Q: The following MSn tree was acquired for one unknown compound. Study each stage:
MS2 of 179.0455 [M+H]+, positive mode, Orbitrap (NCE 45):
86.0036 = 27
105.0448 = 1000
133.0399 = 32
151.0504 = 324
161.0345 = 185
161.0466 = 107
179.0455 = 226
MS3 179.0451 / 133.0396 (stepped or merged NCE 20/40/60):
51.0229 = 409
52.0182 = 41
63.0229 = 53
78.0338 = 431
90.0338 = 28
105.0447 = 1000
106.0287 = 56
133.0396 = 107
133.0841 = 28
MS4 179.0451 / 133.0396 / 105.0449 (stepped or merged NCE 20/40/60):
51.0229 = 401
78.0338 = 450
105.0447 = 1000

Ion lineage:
C8H7N2O3+, minus CH2O2 gives C7H5N2O+, minus CO gives C6H5N2+
{"formula": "C8H6N2O3", "smiles": "O=C(O)c1cccc2[nH]c(=O)[nH]c12"}
